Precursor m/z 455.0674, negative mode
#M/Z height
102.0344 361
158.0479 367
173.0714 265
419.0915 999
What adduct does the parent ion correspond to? [M+Cl]-. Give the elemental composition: C22H17ClN4O3. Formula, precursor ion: C22H17Cl2N4O3-. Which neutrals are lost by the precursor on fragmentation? ClH (hydrogen chloride) to 419.0915. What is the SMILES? Cn1nc(CC(=O)Nc2ccc(Oc3ccncc3)c(Cl)c2)c2ccccc2c1=O. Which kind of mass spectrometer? Orbitrap ID-X. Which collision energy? merged NCE 15/20/60.
